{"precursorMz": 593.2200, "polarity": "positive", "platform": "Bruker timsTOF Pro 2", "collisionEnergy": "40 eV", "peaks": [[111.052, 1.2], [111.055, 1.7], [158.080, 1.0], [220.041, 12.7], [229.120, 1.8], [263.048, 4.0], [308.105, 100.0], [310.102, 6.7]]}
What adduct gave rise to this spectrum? [2M+Na]+. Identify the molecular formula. C12H19N3O3S. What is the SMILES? CCNC(=O)NC(C)c1ccccc1NS(C)(=O)=O.
